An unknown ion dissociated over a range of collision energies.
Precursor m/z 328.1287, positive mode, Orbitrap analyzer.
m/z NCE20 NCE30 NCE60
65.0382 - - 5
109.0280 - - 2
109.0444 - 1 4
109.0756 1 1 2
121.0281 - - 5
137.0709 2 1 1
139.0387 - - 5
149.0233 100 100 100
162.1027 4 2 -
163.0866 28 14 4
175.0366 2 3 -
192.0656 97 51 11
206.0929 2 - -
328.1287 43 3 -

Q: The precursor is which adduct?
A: [M+H]+
Q: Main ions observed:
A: 192.0656 C10H10NO3+; 163.0866 C9H11N2O+; 149.0233 C8H5O3+
Q: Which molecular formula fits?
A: C17H17N3O4
Q: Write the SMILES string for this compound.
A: O=C(NCCn1nc(C2CC2)ccc1=O)c1ccc2c(c1)OCO2
